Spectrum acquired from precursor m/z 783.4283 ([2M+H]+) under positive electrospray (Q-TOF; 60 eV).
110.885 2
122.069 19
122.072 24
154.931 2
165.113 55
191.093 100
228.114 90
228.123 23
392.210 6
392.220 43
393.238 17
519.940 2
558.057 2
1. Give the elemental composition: C21H25N7O
2. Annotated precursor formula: C42H51N14O2+
3. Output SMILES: CCc1c(NC(=O)N2CCN(c3cnccn3)CC2)cnn1-c1cccc(C)c1
